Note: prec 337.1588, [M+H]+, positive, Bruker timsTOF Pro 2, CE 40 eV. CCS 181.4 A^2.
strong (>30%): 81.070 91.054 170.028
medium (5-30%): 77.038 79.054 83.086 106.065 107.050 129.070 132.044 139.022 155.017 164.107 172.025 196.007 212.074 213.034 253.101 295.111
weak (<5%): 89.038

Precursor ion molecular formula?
C17H25N2O3S+
Determine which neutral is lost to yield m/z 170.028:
C10H17NO
Q: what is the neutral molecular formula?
C17H24N2O3S
Q: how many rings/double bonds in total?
7
Structural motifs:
amide, sulfonamide, benzene ring
SMILES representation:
C(C)(C)NS(=O)(=O)c1cccc(CNC(=O)CC2C=CCC2)c1
